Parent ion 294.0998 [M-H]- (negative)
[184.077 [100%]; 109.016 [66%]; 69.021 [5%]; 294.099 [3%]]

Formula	C15H13N5O2
Rdbe	12
Smiles	O=C(Cn1cnnn1)Nc1ccccc1Oc1ccccc1
Name	N-(2-phenoxyphenyl)-2-(1H-1,2,3,4-tetrazol-1-yl)acetamide
Instrument	Bruker timsTOF Pro 2
Collision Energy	20 eV
Ccs	165.9
